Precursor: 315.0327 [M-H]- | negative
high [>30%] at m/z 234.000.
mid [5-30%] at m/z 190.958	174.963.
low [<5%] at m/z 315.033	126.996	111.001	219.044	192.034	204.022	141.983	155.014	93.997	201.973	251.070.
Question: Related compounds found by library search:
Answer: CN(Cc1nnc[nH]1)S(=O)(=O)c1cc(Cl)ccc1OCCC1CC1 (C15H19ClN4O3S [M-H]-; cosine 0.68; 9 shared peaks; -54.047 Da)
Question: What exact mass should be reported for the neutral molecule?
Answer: 316.0397
Question: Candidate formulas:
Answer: C11H13ClN4O3S (+0.9 ppm), C9H18ClN2O4PS (-4.3 ppm), C11H13ClF4N2S (-7.7 ppm), C15H4F4N4 (+8.8 ppm), C8H12F3N4O2PS (+9.2 ppm); 84 CHNOPSFCl formulas within 10 ppm
Question: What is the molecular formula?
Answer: C11H13ClN4O3S
Question: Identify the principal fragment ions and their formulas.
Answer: 234.000 C8H9ClNO3S-; 190.958 C6H4ClO3S-; 174.963 C6H4ClO2S-
Question: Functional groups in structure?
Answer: methoxy; sulfonamide; benzene ring; aryl chloride
Question: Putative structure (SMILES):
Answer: COc1ccc(Cl)cc1S(=O)(=O)N(C)Cc1nnc[nH]1
Question: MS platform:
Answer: Bruker timsTOF Pro 2
Question: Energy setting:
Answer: 20/40/60 eV combined
Question: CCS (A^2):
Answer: 161.9
